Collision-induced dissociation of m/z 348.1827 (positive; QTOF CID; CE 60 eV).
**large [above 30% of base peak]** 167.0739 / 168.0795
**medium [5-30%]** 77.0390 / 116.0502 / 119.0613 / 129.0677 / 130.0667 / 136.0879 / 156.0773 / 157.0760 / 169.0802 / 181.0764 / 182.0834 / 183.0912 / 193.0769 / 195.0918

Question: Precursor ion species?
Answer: [M+H]+
Question: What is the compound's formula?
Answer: C20H21N5O
Question: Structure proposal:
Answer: c1ccc(-n2nccc2C2OCCC2Nc2ccnc(C3CC3)n2)cc1
